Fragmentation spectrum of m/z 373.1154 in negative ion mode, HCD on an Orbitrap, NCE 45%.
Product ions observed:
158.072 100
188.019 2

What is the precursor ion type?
[M-H]-
Elemental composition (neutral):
C18H19FN4O2S
What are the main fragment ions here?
158.072 C9H8N3-
Total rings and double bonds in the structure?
11
Predicted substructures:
sulfonamide, benzene ring, pyridine, pyrazole, aryl fluoride
Suggested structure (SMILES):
Cc1cc(F)ccc1S(=O)(=O)NCCn1nc(-c2cccnc2)cc1C
